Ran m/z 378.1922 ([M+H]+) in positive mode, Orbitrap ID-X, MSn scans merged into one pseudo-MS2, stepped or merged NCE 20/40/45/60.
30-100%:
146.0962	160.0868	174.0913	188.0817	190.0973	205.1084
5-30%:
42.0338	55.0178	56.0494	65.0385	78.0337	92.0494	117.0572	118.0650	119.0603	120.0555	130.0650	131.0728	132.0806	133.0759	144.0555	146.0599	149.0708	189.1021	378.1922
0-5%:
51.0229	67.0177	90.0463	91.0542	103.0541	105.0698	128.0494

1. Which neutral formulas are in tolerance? C21H23N5O2 (-0.7 ppm), C13H25ClFN9O (-1.4 ppm), C20H27NO6 (+2.9 ppm); 29 CHNOPSFCl formulas within 5 ppm
2. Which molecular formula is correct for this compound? C21H23N5O2
3. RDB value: 13
4. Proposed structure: Cc1nc2c(cc1C(=O)NC(C)c1ccc3c(c1)CCC(=O)N3)c(C)nn2C
